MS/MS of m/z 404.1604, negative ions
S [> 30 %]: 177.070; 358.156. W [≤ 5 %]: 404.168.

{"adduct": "[M+HCOO]-", "neutral_mass": "359.1627", "candidate_formulas": "C14H25N5O4S (-1.5 ppm), C14H22F5N3O2 (-2.8 ppm), C15H29ClF2NO2P (+8.2 ppm); 62 CHNOPSFCl formulas within 10 ppm", "formula": "C14H25N5O4S", "smiles": "COCCn1cc(CNC(=O)N2CCCN(S(C)(=O)=O)CC2)cn1", "instrument": "Bruker timsTOF Pro 2", "collision_energy": "20 eV", "ccs": "187.9"}
